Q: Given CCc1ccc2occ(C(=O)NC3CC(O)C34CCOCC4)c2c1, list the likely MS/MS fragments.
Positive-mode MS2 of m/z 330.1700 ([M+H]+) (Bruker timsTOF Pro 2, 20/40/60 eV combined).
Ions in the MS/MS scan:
strong (>30%): 173.060 [C11H9O2+]
medium (5-30%): 330.171 [C19H24NO4+] 130.042 [C9H6O+] 115.055 [C9H7+]
weak (<5%): 312.160 [C19H22NO3+] 91.055 [C7H7+] 190.086 [C11H12NO2+] 117.070 [C9H9+] 158.036 [C10H6O2+]
